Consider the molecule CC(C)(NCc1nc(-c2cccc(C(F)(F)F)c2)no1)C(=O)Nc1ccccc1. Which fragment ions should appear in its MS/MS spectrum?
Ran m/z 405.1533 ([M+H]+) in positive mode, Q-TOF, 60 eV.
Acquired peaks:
strong (>30%): 70.0656 [C4H8N+] 134.0967 [C9H12N+]
medium (5-30%): 94.0654 [C6H8N+] 106.0654 145.0263 [C7H4F3+] 187.0481 [C8H6F3N2+] 227.0794
weak (<5%): 77.0392 115.0547 117.0704 122.0605 [C7H8NO+] 173.0256
